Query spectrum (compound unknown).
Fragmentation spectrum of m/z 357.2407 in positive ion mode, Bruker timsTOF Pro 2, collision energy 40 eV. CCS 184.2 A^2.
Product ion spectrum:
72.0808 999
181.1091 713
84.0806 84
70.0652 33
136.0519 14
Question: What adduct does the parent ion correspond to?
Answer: [M+H]+
Question: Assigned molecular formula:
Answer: C19H28N6O
Question: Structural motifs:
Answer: tertiary amine, aniline nitrogen, urea, benzene ring, piperidine, pyrazole
Question: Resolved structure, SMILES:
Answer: CN(C)CCn1ccc(NC(=O)N2CCCC(Nc3ccccc3)C2)n1
